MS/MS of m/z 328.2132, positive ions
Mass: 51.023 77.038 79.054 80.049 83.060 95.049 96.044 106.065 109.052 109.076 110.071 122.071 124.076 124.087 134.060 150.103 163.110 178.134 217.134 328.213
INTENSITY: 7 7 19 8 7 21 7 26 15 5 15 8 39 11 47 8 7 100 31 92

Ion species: [M+H]+. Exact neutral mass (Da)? 327.2059. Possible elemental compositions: C18H25N5O (0.0 ppm), C14H30FNO6 (+0.6 ppm), C10H29N7O3S (+2.0 ppm), C13H25F4N5 (+4.0 ppm), C17H29NO5 (+4.1 ppm); 9 CHNOPSFCl formulas within 5 ppm. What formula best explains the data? C18H25N5O. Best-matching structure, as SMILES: CCc1cncc(C(=O)NC2CCCN(c3cc(C)nn3C)C2)c1. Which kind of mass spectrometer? Orbitrap ID-X, MSn scans merged into one pseudo-MS2. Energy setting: merged NCE 20/40/45/60.
